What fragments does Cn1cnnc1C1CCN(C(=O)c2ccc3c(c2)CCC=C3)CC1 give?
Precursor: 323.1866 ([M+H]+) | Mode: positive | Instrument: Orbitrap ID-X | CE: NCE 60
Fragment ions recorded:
128.062 40 C10H8+
129.069 15 C10H9+
145.064 9 C10H9O+
147.080 24
155.060 4
157.064 100 C11H9O+
